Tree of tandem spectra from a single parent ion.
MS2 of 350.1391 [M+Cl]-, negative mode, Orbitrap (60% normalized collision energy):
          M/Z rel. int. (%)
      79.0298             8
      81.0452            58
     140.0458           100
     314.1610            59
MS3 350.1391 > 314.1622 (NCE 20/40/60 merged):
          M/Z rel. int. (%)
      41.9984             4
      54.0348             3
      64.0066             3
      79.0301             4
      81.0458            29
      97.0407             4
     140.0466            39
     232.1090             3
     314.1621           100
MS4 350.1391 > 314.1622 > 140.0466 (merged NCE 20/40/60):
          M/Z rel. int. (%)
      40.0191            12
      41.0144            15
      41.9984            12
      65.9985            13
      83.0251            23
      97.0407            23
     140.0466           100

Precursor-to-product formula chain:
C16H21ClN5O2- -(ClH)-> C16H20N5O2- -(C11H14N2)-> C5H6N3O2-
Question: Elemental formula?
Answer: C16H21N5O2
Question: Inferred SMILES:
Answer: Cc1cnn(C2CC3CCC(C2)N3c2cc(=O)n(C)c(=O)[nH]2)c1
